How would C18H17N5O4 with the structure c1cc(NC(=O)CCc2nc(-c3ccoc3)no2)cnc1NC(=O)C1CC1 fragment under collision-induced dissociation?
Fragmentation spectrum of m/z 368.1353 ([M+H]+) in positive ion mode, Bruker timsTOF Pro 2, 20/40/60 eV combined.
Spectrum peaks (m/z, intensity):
# ProductMz | RA %
108.056 | 7
110.072 | 8
120.045 | 3
135.056 | 5
136.052 | 8
146.072 | 3
147.056 | 8
163.051 | 7
164.083 | 5
175.051 | 9
178.098 | 3
192.078 | 51
214.074 | 3
228.078 | 4
242.093 | 10
255.089 | 3
260.104 | 16
300.110 | 7
350.126 | 10
368.136 | 100
